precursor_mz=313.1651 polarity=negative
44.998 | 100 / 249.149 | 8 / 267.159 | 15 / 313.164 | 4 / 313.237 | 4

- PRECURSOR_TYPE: [M+HCOO]-
- what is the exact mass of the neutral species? 268.1675
- Give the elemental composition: C15H24O4
- Fragment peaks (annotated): 267.159 C15H23O4-; 249.149 C15H21O3-
- What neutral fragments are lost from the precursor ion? CH2O2 (formic acid from the adduct) to 267.159
- Detected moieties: alcohol, epoxide
- Tentative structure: C=C(C)C1CC(O)C(C)C12CC(O)C1(C)OC1C2O
- Instrument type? Orbitrap ID-X
- Energy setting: 15% (normalized)
